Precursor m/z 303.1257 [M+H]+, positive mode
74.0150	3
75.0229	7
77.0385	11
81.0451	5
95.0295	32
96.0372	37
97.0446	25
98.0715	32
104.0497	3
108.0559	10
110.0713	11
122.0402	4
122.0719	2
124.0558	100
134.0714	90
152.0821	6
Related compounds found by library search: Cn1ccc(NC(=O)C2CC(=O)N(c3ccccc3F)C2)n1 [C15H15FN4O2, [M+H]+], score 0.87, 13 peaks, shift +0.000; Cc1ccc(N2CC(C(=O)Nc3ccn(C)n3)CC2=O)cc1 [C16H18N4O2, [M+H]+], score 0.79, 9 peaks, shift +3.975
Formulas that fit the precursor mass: C15H15FN4O2 (+1.7 ppm), C9H17F3N4O4 (-5.8 ppm), C7H20ClFN8S (-6.6 ppm), C9H20ClFN4O4 (+9.0 ppm); 43 CHNOPSFCl formulas within 10 ppm
Anyone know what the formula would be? C15H15FN4O2
Major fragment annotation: 134.0714 C7H8N3+; 124.0558 C7H7FN+; 96.0372 C6H5F+
Molecular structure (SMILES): Cc1cc(NC(=O)C2CC(=O)N(c3ccc(F)cc3)C2)[nH]n1
Instrument: Bruker timsTOF Pro 2
Collision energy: 60 eV
CCS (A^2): 174.6
